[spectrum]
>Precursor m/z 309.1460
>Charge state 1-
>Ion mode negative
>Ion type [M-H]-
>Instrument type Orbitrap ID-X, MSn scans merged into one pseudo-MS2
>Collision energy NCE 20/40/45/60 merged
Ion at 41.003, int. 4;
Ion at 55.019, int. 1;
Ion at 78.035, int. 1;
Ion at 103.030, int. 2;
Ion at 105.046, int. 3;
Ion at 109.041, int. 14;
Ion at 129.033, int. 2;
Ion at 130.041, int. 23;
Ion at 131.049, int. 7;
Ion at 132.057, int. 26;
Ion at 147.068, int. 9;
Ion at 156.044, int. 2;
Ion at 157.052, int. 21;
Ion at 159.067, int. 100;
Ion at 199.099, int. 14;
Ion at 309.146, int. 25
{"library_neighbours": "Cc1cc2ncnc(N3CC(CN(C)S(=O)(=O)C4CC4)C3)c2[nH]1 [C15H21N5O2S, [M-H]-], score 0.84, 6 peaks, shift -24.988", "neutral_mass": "310.1542", "formula": "C16H18N6O", "fragments": "159.067 C8H7N4-; 157.052 C8H5N4-; 132.057 C7H6N3-; 130.041 C7H4N3-; 109.041 C5H5N2O-", "smiles": "Cc1ccc(=O)n(CC2CN(c3ncnc4cc(C)[nH]c34)C2)n1"}
